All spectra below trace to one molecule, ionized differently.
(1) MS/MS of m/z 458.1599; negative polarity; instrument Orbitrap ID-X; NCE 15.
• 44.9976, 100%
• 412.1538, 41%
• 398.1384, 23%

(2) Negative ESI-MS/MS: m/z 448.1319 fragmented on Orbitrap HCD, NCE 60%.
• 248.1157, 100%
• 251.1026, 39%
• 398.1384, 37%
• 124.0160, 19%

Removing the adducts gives 413.1617 from 458.1599 as [M+HCOO]-; 413.1625 from 448.1319 as [M+Cl]-.
FORMULA	C18H27N3O6S
FRAGMENTS	from the [M+Cl]- precursor, 398.1384 C17H24N3O6S-
SMILES	O1CCN(S(=O)(=O)c2ccc(OC)c(C(=O)NCCN3CCOCC3)c2)CC1
